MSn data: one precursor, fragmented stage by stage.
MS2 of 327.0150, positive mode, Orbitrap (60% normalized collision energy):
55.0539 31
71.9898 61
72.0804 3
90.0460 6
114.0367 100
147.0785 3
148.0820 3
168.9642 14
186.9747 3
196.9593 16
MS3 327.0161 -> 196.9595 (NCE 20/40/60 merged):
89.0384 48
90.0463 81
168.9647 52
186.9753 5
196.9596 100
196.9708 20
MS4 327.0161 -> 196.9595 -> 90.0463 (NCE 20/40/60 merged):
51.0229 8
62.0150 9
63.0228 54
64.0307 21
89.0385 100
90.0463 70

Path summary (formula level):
C13H16BrN2OS+ -(C5H10N2S)-> C8H6BrO+ -(CBrO)-> C7H6+
{"adduct": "[M+H]+", "formula": "C13H15BrN2OS", "smiles": "Cc1ccc(C(=O)NC(=S)N2CCCC2)cc1Br"}
